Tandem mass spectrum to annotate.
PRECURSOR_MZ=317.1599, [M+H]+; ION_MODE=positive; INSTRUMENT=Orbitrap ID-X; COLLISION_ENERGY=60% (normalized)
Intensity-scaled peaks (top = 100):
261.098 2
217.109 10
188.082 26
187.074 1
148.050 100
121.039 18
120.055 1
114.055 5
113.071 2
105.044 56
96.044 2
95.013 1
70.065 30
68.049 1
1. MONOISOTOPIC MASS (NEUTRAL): 316.1535
2. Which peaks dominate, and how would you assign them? 188.082 C10H10N3O+; 148.050 C7H6N3O+; 121.039 C6H5N2O+; 105.044 C6H5N2+; 70.065 C4H8N+
3. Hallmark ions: 70.065 = pyrrolinium (proline/pyrrolidine immonium)
4. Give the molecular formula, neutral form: C16H20N4O3
5. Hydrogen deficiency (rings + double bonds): 9
6. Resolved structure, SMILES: CC(C)(C)OC(=O)N1CCCC1c1nc(-c2ccncc2)no1
